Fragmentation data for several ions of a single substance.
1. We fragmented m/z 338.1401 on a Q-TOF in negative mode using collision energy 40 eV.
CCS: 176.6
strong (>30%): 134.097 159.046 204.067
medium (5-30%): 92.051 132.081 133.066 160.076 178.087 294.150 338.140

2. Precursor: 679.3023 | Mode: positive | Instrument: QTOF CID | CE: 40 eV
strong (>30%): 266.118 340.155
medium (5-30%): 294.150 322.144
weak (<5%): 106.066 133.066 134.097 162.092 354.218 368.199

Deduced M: 339.1474 from 338.1401 as [M-H]-, 339.1475 from 679.3023 as [2M+H]+.
Q: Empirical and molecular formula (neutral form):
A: C20H21NO4
Q: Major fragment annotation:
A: from the [M-H]- precursor, 204.067 C11H10NO3-, 178.087 C10H12NO2-, 160.076 C10H10NO-, 159.046 C10H7O2-, 134.097 C9H12N-
Q: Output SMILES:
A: OC(=O)C(C)Cc1ccc(NC(=O)Cc2ccc3c(c2)CCO3)cc1
